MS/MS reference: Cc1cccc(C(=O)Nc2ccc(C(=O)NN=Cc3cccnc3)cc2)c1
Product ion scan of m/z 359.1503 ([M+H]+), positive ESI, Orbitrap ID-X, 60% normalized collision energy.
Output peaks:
strong (>30%): 119.049 [C8H7O+] 105.044 [C6H5N2+]
medium (5-30%): 91.054 [C7H7+] 109.064
weak (<5%): 121.028
